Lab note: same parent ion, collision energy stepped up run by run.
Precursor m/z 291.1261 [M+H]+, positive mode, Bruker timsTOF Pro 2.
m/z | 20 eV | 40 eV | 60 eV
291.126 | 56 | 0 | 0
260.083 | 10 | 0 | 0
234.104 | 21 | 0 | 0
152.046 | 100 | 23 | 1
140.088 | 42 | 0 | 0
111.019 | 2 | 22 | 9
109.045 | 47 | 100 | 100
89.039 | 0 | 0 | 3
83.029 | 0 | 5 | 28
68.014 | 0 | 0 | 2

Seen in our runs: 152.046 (C6H6N3O2+) tops the low-energy scan, 109.045 (C7H6F+) tops the high-energy scan.
Question: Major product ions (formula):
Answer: 152.046 C6H6N3O2+; 140.088 C8H11FN+; 109.045 C7H6F+
Question: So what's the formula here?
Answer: C14H15FN4O2
Question: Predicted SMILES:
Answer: c1(OC)cc(NC(=O)N(C)Cc2cccc(F)c2)ncn1
